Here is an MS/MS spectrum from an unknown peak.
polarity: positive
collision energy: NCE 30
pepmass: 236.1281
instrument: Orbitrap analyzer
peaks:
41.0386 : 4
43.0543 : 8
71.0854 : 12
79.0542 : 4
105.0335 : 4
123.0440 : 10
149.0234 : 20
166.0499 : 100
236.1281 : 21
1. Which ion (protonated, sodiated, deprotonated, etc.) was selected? [M+H]+
2. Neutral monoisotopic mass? 235.1208
3. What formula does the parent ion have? C13H18NO3+
4. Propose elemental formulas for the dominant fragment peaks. 166.0499 C8H8NO3+; 149.0234 C8H5O3+; 123.0440 C7H7O2+; 105.0335 C7H5O+; 79.0542 C6H7+; 71.0854 C5H11+; 43.0543 C3H7+; 41.0386 C3H5+
5. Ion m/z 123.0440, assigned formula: C7H7O2+
6. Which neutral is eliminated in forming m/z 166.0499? C5H10
7. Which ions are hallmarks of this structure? 105.0335 = benzoyl
8. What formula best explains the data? C13H17NO3
9. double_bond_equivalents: 6
10. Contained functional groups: carboxylic acid, amide, benzene ring
11. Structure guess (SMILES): OC(=O)c1ccc(C(=O)NCC(C)(C)C)cc1
